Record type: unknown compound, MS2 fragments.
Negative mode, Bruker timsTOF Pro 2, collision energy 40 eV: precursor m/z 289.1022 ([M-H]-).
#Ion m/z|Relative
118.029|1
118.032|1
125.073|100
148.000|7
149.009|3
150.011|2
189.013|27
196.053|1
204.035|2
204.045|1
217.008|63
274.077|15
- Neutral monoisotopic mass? 290.1089
- Give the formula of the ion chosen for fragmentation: C15H17N2O2S-
- Propose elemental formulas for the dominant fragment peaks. 274.077 C14H14N2O2S-; 217.008 C10H5N2O2S-; 189.013 C9H5N2OS-
- Propose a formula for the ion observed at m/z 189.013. C9H5N2OS-
- Which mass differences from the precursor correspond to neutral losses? CH3 (a methyl radical) to 274.077
- Formula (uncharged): C15H18N2O2S
- Unsaturation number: 8
- Which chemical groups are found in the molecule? amide, methoxy, benzene ring, thiazole
- Any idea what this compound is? N-[4-(4-methoxyphenyl)-1,3-thiazol-2-yl]-2,2-dimethylpropanamide
- Propose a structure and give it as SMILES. COc1ccc(-c2csc(NC(=O)C(C)(C)C)n2)cc1
